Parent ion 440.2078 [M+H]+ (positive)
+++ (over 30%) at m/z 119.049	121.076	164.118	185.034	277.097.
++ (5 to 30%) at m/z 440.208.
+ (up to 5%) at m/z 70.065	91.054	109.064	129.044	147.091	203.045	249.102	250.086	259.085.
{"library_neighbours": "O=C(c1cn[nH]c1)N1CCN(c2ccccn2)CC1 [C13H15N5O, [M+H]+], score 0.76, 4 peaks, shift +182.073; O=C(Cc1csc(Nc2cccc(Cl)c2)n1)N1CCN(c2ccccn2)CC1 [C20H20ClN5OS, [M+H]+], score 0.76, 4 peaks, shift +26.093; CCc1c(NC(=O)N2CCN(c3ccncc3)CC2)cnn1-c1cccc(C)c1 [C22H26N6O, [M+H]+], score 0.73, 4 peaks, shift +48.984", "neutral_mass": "439.2008", "formula": "C26H25N5O2", "fragments": "277.097 C17H13N2O2+, 185.034 C10H5N2O2+, 164.118 C9H14N3+, 121.076 C7H9N2+, 119.049 C8H7O+", "smiles": "Cc1cccc(C(=O)Nc2c(C(=O)N3CCN(c4ccccn4)CC3)[nH]c3ccccc23)c1", "instrument": "Orbitrap ID-X", "collision_energy": "merged NCE 15/20/60"}
